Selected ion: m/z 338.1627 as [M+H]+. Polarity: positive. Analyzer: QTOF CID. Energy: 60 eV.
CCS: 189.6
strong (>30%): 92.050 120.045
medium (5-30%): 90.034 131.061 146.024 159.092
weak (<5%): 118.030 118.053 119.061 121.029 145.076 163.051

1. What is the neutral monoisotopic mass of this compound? 337.1539
2. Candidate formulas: C17H24ClN3O2 (-0.8 ppm), C10H23F4N5OS (-1.5 ppm), C10H24ClN9S (-2.9 ppm), C18H19N5O2 (+4.6 ppm), C14H24FNO7 (+5.2 ppm); 35 CHNOPSFCl formulas within 10 ppm
3. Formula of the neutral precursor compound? C18H19N5O2
4. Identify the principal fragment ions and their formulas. 159.092 C10H11N2+, 146.024 C8H4NO2+, 131.061 C8H7N2+, 120.045 C7H6NO+, 118.030 C7H4NO+, 92.050 C6H6N+, 90.034 C6H4N+
5. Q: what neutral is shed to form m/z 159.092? C8H9N3O2
6. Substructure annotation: amide; urea; benzene ring; imidazole
7. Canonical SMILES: NC(=O)Nc1ccc(C(=O)NCCCc2nc3ccccc3[nH]2)cc1
